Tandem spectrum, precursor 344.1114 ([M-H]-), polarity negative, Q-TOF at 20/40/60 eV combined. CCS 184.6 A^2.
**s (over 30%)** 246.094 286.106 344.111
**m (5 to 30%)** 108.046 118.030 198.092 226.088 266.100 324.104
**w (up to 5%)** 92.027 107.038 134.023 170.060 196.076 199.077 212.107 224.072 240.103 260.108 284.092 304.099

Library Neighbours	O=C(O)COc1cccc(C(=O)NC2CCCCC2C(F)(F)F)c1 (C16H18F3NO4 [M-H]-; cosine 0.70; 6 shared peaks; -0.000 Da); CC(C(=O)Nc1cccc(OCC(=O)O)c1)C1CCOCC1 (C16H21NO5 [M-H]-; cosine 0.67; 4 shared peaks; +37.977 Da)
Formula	C16H18F3NO4
Precursor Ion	C16H17F3NO4-
Smiles	O=C(O)COc1cccc(NC(=O)C2CCCCC2C(F)(F)F)c1
